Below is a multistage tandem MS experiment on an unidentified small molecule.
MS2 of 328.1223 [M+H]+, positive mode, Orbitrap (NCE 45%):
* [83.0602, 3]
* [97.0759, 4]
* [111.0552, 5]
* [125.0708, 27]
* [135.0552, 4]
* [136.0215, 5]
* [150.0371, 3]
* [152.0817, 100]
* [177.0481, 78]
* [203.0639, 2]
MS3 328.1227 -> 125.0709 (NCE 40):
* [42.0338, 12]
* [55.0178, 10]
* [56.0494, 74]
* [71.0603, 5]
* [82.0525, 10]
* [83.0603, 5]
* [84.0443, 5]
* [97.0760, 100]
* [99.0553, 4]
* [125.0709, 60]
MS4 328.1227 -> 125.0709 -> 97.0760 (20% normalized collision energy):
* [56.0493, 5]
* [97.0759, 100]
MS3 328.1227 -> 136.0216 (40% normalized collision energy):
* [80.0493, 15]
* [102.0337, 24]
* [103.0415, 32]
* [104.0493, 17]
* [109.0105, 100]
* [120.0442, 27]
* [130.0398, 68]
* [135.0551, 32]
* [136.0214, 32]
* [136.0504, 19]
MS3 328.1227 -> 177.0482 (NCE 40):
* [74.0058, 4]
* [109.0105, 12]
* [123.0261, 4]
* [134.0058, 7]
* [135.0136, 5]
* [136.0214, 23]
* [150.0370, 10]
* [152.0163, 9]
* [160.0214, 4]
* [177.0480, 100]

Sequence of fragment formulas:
C16H18N5OS+ -(C9H12N4O)-> C7H6NS+
C16H18N5OS+ -(C7H9N3O)-> C9H9N2S+
FORMULA: C16H17N5OS
SMILES: C1CN(c2nsc3ccccc23)CCN1c1nccnc1OC
NAME: 3-[4-(3-methoxypyrazin-2-yl)piperazin-1-yl]-1,2-benzothiazole
